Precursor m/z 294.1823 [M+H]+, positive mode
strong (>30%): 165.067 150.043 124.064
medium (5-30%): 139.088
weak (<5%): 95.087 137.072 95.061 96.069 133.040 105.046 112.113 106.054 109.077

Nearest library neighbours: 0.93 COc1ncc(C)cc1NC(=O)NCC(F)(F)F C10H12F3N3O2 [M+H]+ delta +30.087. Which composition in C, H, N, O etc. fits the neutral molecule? C15H23N3O3. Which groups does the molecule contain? alcohol, methoxy, urea, pyridine. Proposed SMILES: COc1ncc(C)cc1NC(=O)NCC1(O)CCCCC1. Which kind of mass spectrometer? Bruker timsTOF Pro 2. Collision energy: 40 eV. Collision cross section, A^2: 175.6.
